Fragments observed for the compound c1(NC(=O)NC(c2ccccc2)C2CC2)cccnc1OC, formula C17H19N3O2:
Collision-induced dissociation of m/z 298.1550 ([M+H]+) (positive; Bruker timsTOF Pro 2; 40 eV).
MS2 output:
peakList <- data.frame(peak_mz = c(82.0529, 91.0546, 95.0609, 110.0479, 116.0621, 119.0247, 123.0556, 125.0713, 129.0700, 131.0859, 136.0270, 151.0506),
  RelativeIntensity = c(0.070, 0.268, 0.032, 1.000, 0.061, 0.041, 0.093, 0.159, 0.068, 0.236, 0.426, 0.762))
